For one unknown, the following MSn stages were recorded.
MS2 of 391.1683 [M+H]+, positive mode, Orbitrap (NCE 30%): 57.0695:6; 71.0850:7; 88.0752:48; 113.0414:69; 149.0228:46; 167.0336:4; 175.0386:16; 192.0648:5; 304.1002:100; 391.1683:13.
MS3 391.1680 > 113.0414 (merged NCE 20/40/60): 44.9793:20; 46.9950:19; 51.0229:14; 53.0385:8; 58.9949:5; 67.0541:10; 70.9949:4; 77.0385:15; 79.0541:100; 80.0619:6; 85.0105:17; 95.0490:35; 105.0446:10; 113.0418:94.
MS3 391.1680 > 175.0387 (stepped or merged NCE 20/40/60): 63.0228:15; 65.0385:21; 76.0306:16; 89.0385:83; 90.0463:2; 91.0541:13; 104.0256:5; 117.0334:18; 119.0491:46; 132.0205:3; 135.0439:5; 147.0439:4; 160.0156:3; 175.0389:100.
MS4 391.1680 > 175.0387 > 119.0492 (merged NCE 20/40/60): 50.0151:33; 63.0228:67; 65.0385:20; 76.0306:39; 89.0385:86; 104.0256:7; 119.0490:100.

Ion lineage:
C20H27N2O4S+ -(C14H18N2O4)-> C6H9S+
C20H27N2O4S+ -(C10H20N2OS)-> C10H7O3+ -(C2O2)-> C8H7O+
MolecularFormula:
C20H26N2O4S
What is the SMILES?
C1COCCN1C1(CNC(=O)c2cc3cccc(OC)c3o2)CCSCC1
